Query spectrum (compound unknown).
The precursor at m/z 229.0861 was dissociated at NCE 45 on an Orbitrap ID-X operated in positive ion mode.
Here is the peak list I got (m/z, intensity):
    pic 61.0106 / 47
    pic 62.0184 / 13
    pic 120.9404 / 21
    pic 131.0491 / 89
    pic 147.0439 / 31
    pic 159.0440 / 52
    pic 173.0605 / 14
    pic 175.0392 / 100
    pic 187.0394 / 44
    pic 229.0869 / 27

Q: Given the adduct [M+H-H2O]+, what is the neutral mass? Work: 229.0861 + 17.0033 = 246.0894 Da.
Exam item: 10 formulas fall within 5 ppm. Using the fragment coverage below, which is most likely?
C14H14O4 +0.7 ppm, 80%
C12H16F2OS +1.6 ppm, 50%
C7H14N6O2S -2.1 ppm, 53%
C9H15ClN4O2 +4.2 ppm, 48%
m/z 131.0491 cannot arise from C7H14N6O2S, but from C14H14O4 it is readily C9H7O+.
Of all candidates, C14H14O4 explains the product ions best (+0.7 ppm, RDBE 8).
Product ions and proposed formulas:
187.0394 C11H7O3+, loss of C3H6
175.0392 C10H7O3+, loss of C4H6
173.0605 C11H9O2+, loss of C3H4O
159.0440 C10H7O2+, loss of C4H6O
147.0439 C9H7O2+, loss of C5H6O
131.0491 C9H7O+, loss of C5H6O2
Fragment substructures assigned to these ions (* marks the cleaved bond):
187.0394 *c1cc2oc(=O)ccc2cc1CC(*)O
175.0392 *Cc1cc2ccc(=O)oc2cc1O*
159.0440 *Cc1cc2ccc(=O)oc2cc1*
147.0439 *c1cc2ccc(=O)oc2cc1*
Anyone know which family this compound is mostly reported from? Apiaceae
The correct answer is Decursinol, C14H14O4, SMILES CC1(C)Oc2cc3oc(=O)ccc3cc2CC1O.
